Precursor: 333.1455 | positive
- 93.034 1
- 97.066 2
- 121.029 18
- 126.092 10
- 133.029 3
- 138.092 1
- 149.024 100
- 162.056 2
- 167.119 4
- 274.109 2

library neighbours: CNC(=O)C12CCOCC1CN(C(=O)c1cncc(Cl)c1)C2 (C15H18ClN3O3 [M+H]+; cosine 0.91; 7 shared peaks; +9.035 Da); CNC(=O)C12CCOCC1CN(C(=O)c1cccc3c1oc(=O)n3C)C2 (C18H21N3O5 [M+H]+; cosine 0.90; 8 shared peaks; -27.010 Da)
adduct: [M+H]+
neutral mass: 332.1372
formula: C17H20N2O5
precursor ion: C17H21N2O5+
fragments: 167.119 C9H15N2O+, 149.024 C8H5O3+, 126.092 C7H12NO+, 121.029 C7H5O2+
smiles: CNC(=O)C12CCOCC1CN(C(=O)c1cccc(C(=O)O)c1)C2
instrument: Bruker timsTOF Pro 2
collision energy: 40 eV
